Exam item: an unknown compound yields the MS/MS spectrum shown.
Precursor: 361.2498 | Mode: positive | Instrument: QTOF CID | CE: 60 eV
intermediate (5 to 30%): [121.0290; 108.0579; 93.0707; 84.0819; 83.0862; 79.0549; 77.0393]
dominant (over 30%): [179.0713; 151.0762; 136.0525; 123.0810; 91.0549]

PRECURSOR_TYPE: [M+H]+. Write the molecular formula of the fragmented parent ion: C21H33N2O3+. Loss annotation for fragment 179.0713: C11H22N2. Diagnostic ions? 84.0819 = tetrahydropyridinium (piperidine type), 77.0393 = phenyl. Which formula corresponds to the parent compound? C21H32N2O3. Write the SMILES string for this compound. C1CCCCC1N1CCC(NC(=O)c2cc(OC)c(C)c(OC)c2)CC1.
